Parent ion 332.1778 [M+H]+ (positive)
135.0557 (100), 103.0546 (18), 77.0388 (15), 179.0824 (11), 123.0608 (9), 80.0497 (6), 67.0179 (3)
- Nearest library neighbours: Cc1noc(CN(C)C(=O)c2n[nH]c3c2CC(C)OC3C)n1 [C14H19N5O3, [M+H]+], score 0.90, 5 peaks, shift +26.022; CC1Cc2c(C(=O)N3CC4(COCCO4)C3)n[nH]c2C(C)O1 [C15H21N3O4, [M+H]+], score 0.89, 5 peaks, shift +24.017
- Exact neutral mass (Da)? 331.1696
- Which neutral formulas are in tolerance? C10H24ClF2N7O (+1.9 ppm), C18H22FN3O2 (+2.8 ppm), C10H21N9O4 (-3.4 ppm), C9H26ClN7O4 (-8.9 ppm); 37 CHNOPSFCl formulas within 10 ppm
- Predicted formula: C18H22FN3O2
- Write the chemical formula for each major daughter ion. 179.0824 C9H11N2O2+, 135.0557 C7H7N2O+, 123.0608 C8H8F+, 103.0546 C8H7+, 77.0388 C6H5+
- How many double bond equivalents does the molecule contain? 9
- Annotated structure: CC1Cc2c(C(=O)N(C)CCc3ccc(F)cc3)n[nH]c2C(C)O1
- Instrument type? Bruker timsTOF Pro 2
- Which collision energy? 60 eV
- Collision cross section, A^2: 173.9
